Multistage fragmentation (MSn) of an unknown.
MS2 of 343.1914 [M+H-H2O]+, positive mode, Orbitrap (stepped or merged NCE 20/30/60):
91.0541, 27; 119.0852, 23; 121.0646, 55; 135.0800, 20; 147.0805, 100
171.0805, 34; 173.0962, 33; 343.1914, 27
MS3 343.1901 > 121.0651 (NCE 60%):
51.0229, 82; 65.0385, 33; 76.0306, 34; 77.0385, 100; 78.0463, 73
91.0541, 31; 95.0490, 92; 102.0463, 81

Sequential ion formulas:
C21H27O4+ -(C13H18O3)-> C8H9O+
Molecular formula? C21H28O5
What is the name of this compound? prednisolone
Give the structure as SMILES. C1(O)CC2(C)C(CCC2(O)C(=O)CO)C2CCC3=CC(=O)C=CC3(C)C12
